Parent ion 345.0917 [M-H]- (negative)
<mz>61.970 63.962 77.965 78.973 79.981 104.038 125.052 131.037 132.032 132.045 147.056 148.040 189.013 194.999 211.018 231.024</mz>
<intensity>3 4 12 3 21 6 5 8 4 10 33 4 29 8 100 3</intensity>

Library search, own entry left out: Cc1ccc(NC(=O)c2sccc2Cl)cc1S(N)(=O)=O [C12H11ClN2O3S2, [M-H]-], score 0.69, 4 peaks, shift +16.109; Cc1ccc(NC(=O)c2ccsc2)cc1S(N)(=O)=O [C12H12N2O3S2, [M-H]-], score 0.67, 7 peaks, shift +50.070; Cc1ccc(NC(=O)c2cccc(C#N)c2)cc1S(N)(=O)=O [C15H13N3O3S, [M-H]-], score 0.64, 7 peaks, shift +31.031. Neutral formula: C14H19FN2O5S. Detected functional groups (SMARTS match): carboxylic acid, amide, sulfonamide, benzene ring, aryl fluoride. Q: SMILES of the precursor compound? CC(=O)Nc1cc(S(=O)(=O)NC(C)(C)CCC(=O)O)ccc1F. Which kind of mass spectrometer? Orbitrap ID-X. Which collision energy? 60% (normalized).
